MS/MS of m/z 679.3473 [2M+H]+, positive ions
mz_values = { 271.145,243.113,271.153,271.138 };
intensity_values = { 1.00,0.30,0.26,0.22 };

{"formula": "C18H21N5O2", "smiles": "c12ccccc1nc(N(C)CCn1cnnc1)c(C(=O)OCC)c2C", "name": "ethyl 4-methyl-2-{methyl[2-(4H-1,2,4-triazol-4-yl)ethyl]amino}quinoline-3-carboxylate", "instrument": "Bruker timsTOF Pro 2", "collision_energy": "stepped 20/40/60 eV", "ccs": "243.7"}
